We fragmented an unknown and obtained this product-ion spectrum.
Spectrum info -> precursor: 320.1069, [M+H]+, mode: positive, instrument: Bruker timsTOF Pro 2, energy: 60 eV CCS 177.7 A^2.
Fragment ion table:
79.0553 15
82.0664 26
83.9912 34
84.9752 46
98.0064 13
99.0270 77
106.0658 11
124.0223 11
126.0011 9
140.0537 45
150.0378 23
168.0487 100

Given [M+H]+, one obtains M = 320.1069 - 1.0073 = 319.0996 Da.
Tolerance 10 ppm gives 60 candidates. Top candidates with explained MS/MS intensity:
C15H17N3O3S +1.8 ppm, 94%
C12H18FN3O4S -1.8 ppm, 94%
C13H22NO4PS -3.4 ppm, 94%
C14H22ClNO3S -4.0 ppm, 94%
C10H18ClN7OS +4.4 ppm, 94%
Result: C15H17N3O3S (+1.8 ppm, RDBE 9). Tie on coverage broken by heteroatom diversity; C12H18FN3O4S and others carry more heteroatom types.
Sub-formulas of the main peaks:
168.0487 C8H10NOS+, loss of C7H8N2O2
150.0378 C8H8NS+, loss of C7H10N2O3
140.0537 C7H10NS+, loss of C8H8N2O3
124.0223 C6H6NS+, loss of C9H12N2O3
98.0064 C4H4NS+, loss of C11H14N2O3
83.9912 C3H2NS+, loss of C12H16N2O3
79.0553 C6H7+, loss of C9H11N3O3S
Substructure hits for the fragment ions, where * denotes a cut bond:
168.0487 *C(=O)c1csc(CC(C)C)n1
140.0537 *c1csc(CC(C)C)n1
98.0064 *Cc1nc(*)cs1
83.9912 *c1csc(*)n1
Assigned: N-methyl-2-(2-methylpropyl)-N-(4-nitrophenyl)-1,3-thiazole-4-carboxamide / C15H17N3O3S / CC(C)Cc1nc(C(=O)N(C)c2ccc([N+](=O)[O-])cc2)cs1
